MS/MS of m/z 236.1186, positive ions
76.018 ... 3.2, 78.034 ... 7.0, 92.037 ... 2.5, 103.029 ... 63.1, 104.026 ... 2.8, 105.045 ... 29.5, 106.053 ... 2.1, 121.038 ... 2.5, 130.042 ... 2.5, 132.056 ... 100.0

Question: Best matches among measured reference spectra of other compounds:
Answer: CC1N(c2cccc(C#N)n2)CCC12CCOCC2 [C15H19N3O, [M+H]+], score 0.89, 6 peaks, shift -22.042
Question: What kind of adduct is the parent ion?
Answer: [M+H]+
Question: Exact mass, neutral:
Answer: 235.1109
Question: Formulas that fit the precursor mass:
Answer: C15H13N3 (+1.6 ppm), C7H17N5O2S (+4.4 ppm), C14H18ClN (-6.2 ppm), C9H15F2N3O2 (-8.1 ppm); 6 CHNOPSFCl formulas within 10 ppm
Question: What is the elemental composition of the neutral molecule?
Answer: C15H13N3
Question: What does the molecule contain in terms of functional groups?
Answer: nitrile; benzene ring; pyridine
Question: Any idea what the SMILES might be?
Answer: C1CC(c2ccccc2)N1c1ccc(C#N)cn1
Question: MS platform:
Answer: Bruker timsTOF Pro 2
Question: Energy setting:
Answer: 40 eV
Question: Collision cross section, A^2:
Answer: 154.1
